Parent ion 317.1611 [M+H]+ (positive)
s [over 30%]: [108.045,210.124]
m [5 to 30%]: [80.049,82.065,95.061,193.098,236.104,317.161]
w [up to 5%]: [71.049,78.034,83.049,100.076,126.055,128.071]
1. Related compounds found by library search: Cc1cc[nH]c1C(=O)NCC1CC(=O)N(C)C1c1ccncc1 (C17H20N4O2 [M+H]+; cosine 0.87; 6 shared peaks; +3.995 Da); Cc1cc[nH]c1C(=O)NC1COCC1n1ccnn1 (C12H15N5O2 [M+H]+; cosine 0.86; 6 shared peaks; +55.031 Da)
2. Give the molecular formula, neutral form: C16H20N4O3
3. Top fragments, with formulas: 210.124 C10H16N3O2+, 108.045 C6H6NO+, 80.049 C5H6N+
4. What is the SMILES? Cc1cc[nH]c1C(=O)NCC1CCOC1c1nc(C2CC2)no1
5. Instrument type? Bruker timsTOF Pro 2
6. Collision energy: 20/40/60 eV combined
7. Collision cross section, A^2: 173.9
